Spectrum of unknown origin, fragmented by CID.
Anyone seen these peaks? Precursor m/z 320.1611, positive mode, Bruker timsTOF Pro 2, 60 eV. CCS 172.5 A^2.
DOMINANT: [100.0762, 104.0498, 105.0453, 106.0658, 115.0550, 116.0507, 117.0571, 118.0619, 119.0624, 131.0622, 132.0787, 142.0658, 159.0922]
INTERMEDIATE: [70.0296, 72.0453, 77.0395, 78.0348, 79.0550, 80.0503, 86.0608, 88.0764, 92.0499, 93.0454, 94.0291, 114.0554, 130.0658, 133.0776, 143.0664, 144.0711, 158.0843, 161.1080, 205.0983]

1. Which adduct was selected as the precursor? [M+H]+
2. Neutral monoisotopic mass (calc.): 319.1532
3. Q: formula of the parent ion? C16H22N3O4+
4. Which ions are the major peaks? 159.0922 C10H11N2+; 131.0622 C8H7N2+; 116.0507 C8H6N+; 105.0453 C6H5N2+; 100.0762 C5H10NO+
5. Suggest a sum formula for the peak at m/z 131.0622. C8H7N2+
6. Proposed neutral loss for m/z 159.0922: C6H11NO4
7. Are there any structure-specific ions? 100.0762 = methylene-morpholinium
8. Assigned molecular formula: C16H21N3O4
9. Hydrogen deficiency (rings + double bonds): 8
10. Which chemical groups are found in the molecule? carboxylic acid; amide; pyridine; piperidine; morpholine
11. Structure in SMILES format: O=C(O)c1cccc(N2CCCC(C(=O)N3CCOCC3)C2)n1
12. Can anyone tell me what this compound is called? 6-[3-(morpholine-4-carbonyl)piperidin-1-yl]pyridine-2-carboxylic acid
